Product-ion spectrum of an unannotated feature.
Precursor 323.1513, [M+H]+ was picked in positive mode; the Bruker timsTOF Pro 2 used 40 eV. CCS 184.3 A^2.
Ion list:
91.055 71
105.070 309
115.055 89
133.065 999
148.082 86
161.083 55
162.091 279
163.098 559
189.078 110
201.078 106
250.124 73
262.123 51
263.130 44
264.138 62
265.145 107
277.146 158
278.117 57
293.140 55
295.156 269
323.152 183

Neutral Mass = 322.1430
Fragments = 295.156 C17H19N4O+, 163.098 C8H11N4+, 162.091 C10H12NO+, 133.065 C9H9O+, 105.070 C8H9+
Diagnostic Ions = 91.055 = benzyl/tropylium
Formula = C18H18N4O2
Smiles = Cc1nn(C)c2ncc(NC(=O)C3OCCc4ccccc43)cc12
Name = N-{1,3-dimethyl-1H-pyrazolo[3,4-b]pyridin-5-yl}-3,4-dihydro-1H-2-benzopyran-1-carboxamide
